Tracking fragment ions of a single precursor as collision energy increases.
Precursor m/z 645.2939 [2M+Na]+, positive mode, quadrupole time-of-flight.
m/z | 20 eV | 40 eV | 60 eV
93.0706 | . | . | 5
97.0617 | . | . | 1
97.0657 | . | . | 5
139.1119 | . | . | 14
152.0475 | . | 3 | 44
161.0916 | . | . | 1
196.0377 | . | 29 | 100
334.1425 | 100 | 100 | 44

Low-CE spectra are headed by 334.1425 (C19H21NNaO3+); high-CE spectra are headed by 196.0377 (C10H7NNaO2+).
Peak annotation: 334.1425 C19H21NNaO3+; 196.0377 C10H7NNaO2+; 152.0475 C9H7NNa+; 139.1119 C9H15O+. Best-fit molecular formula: C19H21NO3. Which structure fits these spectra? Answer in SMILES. C1(OC(=O)c2nccc3ccccc23)C2CCCOC2C1(C)C.
